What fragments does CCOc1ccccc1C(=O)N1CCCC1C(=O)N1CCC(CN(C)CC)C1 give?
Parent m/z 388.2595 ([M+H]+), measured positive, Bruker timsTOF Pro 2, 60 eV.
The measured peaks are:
big peaks [above 30% of base peak]:
121.029 [C7H5O2+], 121.065 [C8H9O+], 149.060 [C9H9O2+]
mid-size peaks [5-30%]:
131.050 [C9H7O+], 93.034 [C6H5O+], 103.055 [C8H7+], 93.070 [C7H9+], 91.055 [C7H7+], 77.039 [C6H5+]
CCS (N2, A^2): 188.9
